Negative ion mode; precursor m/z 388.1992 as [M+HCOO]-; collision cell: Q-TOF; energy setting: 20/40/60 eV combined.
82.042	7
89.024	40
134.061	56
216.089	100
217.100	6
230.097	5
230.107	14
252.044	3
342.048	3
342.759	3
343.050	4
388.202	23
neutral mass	343.2008
candidate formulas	C18H25N5O2 (+0.5 ppm), C12H31Cl2N7 (-2.3 ppm), C13H25F4N5O (+4.3 ppm), C13H31FN3O4P (-7.6 ppm), C18H30FNO2S (+8.4 ppm); 27 CHNOPSFCl formulas within 10 ppm
formula	C18H25N5O2
fragments	230.107 C11H12N5O-, 216.089 C10H10N5O-, 134.061 C8H8NO-
smiles	CC1CCC(O)(Cn2nnc(CN(C)C(=O)c3ccccc3)n2)CC1
